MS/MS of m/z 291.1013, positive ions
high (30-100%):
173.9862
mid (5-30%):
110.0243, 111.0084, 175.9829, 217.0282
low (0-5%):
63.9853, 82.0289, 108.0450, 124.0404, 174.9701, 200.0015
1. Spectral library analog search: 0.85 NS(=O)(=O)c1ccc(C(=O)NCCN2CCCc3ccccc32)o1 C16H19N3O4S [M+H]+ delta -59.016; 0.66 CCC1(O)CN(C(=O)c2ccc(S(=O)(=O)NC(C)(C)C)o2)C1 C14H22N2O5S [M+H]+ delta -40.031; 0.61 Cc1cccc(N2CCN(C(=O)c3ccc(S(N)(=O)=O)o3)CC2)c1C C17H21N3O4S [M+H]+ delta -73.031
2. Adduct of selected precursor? [M+H]+
3. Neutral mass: 290.0936
4. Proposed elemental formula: C11H18N2O5S
5. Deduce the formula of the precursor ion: C11H19N2O5S+
6. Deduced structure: CC(C)(C)NS(=O)(=O)c1ccc(C(=O)NCCO)o1
7. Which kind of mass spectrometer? Bruker timsTOF Pro 2
8. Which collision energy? 40 eV
9. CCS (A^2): 171.8
